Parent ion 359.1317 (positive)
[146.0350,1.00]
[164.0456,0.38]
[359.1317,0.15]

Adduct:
[M+H]+
Possible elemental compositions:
C13H22N6O2S2 (-0.4 ppm), C19H20FN2O2P (-0.6 ppm), C18H16F2N4O2 (+0.8 ppm), C21H18N4S (-2.2 ppm), C10H20F6N4OS (-5.0 ppm); 45 CHNOPSFCl formulas within 5 ppm
Which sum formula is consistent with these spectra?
C18H16F2N4O2
PRECURSOR_FORMULA:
C18H17F2N4O2+
Note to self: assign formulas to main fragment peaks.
146.0350 C7H4N3O+
Identify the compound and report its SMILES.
O=C(c1cnn2cccnc12)N1CCC(Oc2ccc(F)cc2F)CC1
Which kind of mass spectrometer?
Orbitrap ID-X
Collision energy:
20% (normalized)
